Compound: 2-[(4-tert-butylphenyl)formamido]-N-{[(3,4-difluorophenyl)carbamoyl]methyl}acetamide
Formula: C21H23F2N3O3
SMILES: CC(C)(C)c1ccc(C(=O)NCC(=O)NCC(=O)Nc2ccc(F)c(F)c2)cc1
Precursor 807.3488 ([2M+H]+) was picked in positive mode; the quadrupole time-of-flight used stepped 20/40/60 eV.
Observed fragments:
Peak | m/z | norm. int.
1 | 161.097 | 60
2 | 187.068 | 16
3 | 190.123 | 4
4 | 218.118 | 100
5 | 275.139 | 10
6 | 404.178 | 75
